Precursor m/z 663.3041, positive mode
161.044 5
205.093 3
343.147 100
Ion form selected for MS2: [2M+Na]+. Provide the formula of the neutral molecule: C12H19F3N6O. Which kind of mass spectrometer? Bruker timsTOF Pro 2. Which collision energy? stepped 20/40/60 eV. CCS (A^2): 237.4.
